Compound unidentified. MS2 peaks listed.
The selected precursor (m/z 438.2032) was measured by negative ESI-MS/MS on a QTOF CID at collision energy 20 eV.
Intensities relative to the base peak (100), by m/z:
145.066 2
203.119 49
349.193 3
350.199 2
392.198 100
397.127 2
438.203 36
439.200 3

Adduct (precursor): [M+HCOO]-. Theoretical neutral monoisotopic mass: 393.2052. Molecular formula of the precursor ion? C24H28N3O5-. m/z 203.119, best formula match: C12H15N2O-. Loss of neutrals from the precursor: CH2O2 (formic acid from the adduct) to 392.198. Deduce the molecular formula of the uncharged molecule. C23H27N3O3. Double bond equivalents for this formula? 12. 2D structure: C1CC(CNC(=O)N2CCC(C(N)=O)(c3ccccc3)CC2)c2ccccc2O1.
